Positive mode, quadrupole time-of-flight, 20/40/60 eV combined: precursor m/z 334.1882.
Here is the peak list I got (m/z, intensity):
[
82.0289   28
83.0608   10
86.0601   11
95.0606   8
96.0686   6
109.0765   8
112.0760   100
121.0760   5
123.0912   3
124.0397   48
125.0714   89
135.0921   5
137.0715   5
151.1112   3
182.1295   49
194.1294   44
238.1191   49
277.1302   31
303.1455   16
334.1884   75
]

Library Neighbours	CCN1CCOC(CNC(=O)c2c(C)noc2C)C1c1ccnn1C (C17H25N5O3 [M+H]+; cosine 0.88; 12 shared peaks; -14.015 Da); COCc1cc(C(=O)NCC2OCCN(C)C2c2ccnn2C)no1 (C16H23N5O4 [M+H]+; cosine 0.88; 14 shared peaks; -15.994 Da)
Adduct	[M+H]+
Neutral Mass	333.1801
Formula	C16H23N5O3
Groups	amide; tertiary amine; morpholine; pyrazole
Smiles	Cc1noc(C)c1C(=O)NCC1OCCN(C)C1c1ccnn1C
Name	3,5-dimethyl-N-{[(2S,3S)-4-methyl-3-(1-methyl-1H-pyrazol-5-yl)morpholin-2-yl]methyl}-1,2-oxazole-4-carboxamide
